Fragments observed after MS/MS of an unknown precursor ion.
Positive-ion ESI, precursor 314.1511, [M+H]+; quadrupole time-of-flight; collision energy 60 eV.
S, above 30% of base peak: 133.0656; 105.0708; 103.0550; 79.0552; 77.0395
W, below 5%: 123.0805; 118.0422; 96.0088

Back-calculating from [M+H]+, 314.1511 - 1.0073 yields a neutral mass of 313.1438 Da.
Formula: C17H19N3O3, +3.8 ppm, RDBE 10 (one of 34 candidates at 10 ppm).
The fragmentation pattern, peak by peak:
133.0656 C9H9O+, loss of C8H11N3O2
105.0708 C8H9+, loss of C9H11N3O3
103.0550 C8H7+, loss of C9H13N3O3
96.0088 C4H2NO2+, loss of C13H18N2O
79.0552 C6H7+, loss of C11H13N3O3
77.0395 C6H5+, loss of C11H15N3O3; phenyl
Result: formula C17H19N3O3, SMILES CCc1ccc(C(=O)N2CCN(C(=O)c3ccon3)CC2)cc1
